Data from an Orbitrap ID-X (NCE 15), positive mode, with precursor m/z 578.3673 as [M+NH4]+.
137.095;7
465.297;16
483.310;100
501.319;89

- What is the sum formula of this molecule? C32H48O8
- What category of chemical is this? Lipids and lipid-like molecules / Steroids and steroid derivatives
- Common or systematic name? CUCURBITACIN Q1
- Any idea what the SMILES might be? C12(C)C(=O)CC3(C)C(C(C)(O)C(=O)C=CC(C)(C)OC(C)=O)C(O)CC3(C)C1CC=C1C2CC(O)C(O)C1(C)C
- Exam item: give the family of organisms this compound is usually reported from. Elaeocarpaceae
